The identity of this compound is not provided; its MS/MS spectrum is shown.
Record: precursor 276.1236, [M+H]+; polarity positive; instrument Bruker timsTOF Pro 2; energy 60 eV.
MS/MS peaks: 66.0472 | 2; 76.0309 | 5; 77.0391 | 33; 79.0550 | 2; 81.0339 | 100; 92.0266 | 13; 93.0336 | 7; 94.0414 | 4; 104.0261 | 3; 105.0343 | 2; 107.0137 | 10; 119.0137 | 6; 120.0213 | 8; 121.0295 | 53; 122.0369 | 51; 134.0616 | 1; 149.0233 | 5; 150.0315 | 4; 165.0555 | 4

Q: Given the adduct [M+H]+, what is the neutral mass? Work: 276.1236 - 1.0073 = 275.1163 Da.
Accurate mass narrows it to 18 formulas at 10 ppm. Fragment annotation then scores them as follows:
C15H17NO4 +2.1 ppm, 100%
C9H18N5O3P +5.8 ppm, 97%
C8H14FN7O3 +7.7 ppm, 98%
C15H17NO4 explains the most fragment signal, so it is taken as the formula (+2.1 ppm, 8 rings plus double bonds).
Interpretation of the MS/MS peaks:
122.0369 C7H6O2+, loss of C8H12NO2
121.0295 C7H5O2+, loss of C8H13NO2
120.0213 C7H4O2+, loss of C8H14NO2
107.0137 C6H3O2+, loss of C9H15NO2
92.0266 C6H4O+, loss of C9H14NO3
81.0339 C5H5O+, loss of C10H13NO3
77.0391 C6H5+, loss of C9H13NO4; phenyl
Give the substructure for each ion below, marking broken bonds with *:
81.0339 *Cc1ccco1
Result: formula C15H17NO4, SMILES COc1cccc(C(=O)N(C)Cc2ccco2)c1OC
